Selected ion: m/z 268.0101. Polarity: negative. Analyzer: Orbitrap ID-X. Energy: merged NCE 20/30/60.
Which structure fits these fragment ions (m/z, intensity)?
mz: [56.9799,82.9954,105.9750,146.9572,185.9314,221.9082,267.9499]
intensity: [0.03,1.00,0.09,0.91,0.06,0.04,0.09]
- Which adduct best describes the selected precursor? [M-H]-
- Neutral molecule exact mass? 269.0180
- Deduce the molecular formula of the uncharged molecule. C11H11NO3S2
- Which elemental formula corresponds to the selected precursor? C11H10NO3S2-
- Resolved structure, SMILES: c1cc(N(C)S(=O)(=O)c2cccs2)ccc1O
- Annotated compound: N-(4-hydroxyphenyl)-N-methylthiophene-2-sulfonamide
